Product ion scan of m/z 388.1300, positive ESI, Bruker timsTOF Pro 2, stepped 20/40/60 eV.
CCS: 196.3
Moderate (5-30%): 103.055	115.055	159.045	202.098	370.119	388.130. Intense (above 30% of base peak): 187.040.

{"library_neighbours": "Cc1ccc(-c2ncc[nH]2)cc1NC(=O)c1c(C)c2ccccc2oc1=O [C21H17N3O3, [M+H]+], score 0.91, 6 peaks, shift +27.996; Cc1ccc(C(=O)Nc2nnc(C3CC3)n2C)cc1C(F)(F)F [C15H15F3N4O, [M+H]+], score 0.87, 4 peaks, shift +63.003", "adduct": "[M+H]+", "formula": "C22H17N3O4", "fragments": "202.098 C11H12N3O+, 187.040 C11H7O3+, 115.055 C9H7+", "groups": "amide, benzene ring, pyrimidine", "name": "4-methyl-N-[3-(4-methyl-6-oxo-1,6-dihydropyrimidin-2-yl)phenyl]-2-oxo-2H-chromene-3-carboxamide", "smiles": "Cc1cc(=O)[nH]c(-c2cccc(NC(=O)c3c(C)c4ccccc4oc3=O)c2)n1"}
